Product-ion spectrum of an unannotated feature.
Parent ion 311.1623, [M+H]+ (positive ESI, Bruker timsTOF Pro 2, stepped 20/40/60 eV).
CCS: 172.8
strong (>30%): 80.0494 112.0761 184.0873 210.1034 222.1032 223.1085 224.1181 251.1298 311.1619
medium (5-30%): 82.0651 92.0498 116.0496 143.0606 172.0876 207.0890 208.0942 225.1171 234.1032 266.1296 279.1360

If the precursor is [M+H]+, then M = 311.1623 - 1.0073 = 310.1550 Da.
Considering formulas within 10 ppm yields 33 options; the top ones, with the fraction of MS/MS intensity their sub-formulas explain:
C13H19FN6O2 -1.1 ppm, 89%
C16H18N6O +2.6 ppm, 94%
C14H23N4O2P -2.7 ppm, 71%
Chosen: C16H18N6O. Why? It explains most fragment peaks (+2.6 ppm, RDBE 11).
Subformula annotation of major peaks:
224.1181 C14H14N3+, loss of C2H5N3O
222.1032 C14H12N3+, loss of C2H7N3O
210.1034 C13H12N3+, loss of C3H7N3O
184.0873 C11H10N3+, loss of C5H9N3O
172.0876 C10H10N3+, loss of C6H9N3O
143.0606 C9H7N2+, loss of C7H12N4O
80.0494 C5H6N+, loss of C11H13N5O
The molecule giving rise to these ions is n1c2c(cc(C#N)c1N1CC(OC)C(c3c[nH]nn3)C1)CCC2 (C16H18N6O).
